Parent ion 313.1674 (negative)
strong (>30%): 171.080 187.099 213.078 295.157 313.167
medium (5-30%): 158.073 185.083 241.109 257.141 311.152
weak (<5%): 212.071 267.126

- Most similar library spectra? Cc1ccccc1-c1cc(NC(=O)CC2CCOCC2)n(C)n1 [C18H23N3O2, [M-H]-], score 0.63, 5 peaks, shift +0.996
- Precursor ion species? [M-H]-
- Possible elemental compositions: C9H24ClFN8O (+0.4 ppm), C10H22N10S (-0.9 ppm), C17H22N4O2 (+1.3 ppm), C12H25F3N4S (-1.7 ppm), C12H22F4N4O (+5.4 ppm); 29 CHNOPSFCl formulas within 10 ppm
- What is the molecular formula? C17H22N4O2
- Substructures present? amide; alcohol; benzene ring
- Exam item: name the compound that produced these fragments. 4-hydroxy-N-{[3-(5-methyl-1H-1,2,4-triazol-3-yl)phenyl]methyl}cyclohexane-1-carboxamide
- What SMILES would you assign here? c1(CNC(=O)C2CCC(O)CC2)cccc(-c2n[nH]c(C)n2)c1
- Instrument: Bruker timsTOF Pro 2
- CE: 40 eV
- Collision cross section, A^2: 189.0
